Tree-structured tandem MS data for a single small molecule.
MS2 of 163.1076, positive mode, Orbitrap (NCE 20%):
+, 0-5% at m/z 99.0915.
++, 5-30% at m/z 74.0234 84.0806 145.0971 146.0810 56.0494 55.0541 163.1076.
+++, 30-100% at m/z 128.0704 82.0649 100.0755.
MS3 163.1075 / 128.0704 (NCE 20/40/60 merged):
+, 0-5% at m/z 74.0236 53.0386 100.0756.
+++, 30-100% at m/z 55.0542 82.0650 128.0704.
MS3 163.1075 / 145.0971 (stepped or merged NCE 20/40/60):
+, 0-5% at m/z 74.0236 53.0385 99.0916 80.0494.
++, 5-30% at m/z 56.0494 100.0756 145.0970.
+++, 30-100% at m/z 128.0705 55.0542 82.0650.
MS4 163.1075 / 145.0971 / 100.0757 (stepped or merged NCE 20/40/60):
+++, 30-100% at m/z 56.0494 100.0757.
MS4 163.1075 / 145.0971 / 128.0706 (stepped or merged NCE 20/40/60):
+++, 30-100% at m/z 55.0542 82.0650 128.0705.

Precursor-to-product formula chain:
C6H15N2O3+, minus H5NO gives C6H10NO2+
C6H15N2O3+, minus H2O gives C6H13N2O2+, minus CH3NO gives C5H10NO+
C6H15N2O3+, minus H2O gives C6H13N2O2+, minus H3N gives C6H10NO2+
What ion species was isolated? [M+H]+. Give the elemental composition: C6H14N2O3. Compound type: Organic acids and derivatives / Carboxylic acids and derivatives. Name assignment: 5-hydroxylysine. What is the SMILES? NCC(O)CCC(N)C(=O)O.
